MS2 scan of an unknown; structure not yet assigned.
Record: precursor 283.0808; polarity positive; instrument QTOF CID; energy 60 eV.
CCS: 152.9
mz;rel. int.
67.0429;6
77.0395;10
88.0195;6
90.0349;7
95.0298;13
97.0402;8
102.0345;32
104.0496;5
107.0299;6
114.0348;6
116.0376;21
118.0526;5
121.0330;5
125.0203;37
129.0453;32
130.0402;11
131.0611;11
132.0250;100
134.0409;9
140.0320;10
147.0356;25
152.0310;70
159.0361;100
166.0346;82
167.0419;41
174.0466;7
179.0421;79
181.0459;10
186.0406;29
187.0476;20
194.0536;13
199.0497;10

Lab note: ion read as [M+H]+, so M = 283.0808 - 1.0073 = 282.0735 Da.
Candidates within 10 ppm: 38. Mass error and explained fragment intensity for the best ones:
C12H9F3N4O +2.4 ppm, 100%
C8H11N8O2P -2.6 ppm, 93%
C12H12F2N4S -5.5 ppm, 94%
C7H12F2N6O2S +8.8 ppm, 95%
Since C12H9F3N4O explains more fragment intensity than any rival, it was chosen (+2.4 ppm, RDBE 9).
What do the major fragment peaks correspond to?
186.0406 C8H5F3N2+, loss of C4H5N2O
179.0421 C9H5F2N2+, loss of C3H5FN2O
167.0419 C8H5F2N2+, loss of C4H5FN2O
152.0310 C8H4F2N+, loss of C4H6FN3O
129.0453 C8H5N2+, loss of C4H5F3N2O
Putative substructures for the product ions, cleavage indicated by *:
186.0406 *n1c(C(F)(F)F)nc2ccccc21
129.0453 *Cn1c(*)nc2ccccc21
Result: 1-[(5-methyl-1,2,4-oxadiazol-3-yl)methyl]-2-(trifluoromethyl)-1H-1,3-benzodiazole | C12H9F3N4O | Cc1nc(Cn2c(C(F)(F)F)nc3ccccc32)no1
